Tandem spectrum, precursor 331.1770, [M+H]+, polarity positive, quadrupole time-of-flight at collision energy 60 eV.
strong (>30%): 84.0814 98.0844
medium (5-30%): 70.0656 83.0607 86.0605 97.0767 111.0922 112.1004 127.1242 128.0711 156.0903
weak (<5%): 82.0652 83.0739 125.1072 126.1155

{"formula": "C17H22N4O3", "groups": "carboxylic acid, tertiary amine, benzene ring, piperazine", "smiles": "Cc1ccc(-c2noc(CN3CCN(CCC(=O)O)CC3)n2)cc1"}
